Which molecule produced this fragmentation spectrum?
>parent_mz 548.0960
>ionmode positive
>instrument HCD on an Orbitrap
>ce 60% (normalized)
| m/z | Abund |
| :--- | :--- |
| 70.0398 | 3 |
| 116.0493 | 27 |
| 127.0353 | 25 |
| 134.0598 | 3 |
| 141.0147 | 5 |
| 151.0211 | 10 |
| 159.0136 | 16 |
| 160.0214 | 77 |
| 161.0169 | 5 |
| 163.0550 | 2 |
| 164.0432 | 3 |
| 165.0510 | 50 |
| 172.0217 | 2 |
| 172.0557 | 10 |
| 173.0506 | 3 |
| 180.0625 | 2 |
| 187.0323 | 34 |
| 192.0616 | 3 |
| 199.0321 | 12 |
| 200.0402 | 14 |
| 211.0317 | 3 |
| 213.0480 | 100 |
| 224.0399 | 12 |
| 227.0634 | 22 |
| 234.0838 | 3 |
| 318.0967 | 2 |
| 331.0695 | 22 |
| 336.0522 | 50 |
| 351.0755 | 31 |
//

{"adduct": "[M+H]+", "formula": "C23H20F2N5O5PS", "smiles": "c1(C(Cn2cncn2)(OCOP(=O)(O)O)C(C)c2nc(-c3ccc(C#N)cc3)cs2)ccc(F)cc1F", "name": "Fosravuconazole"}
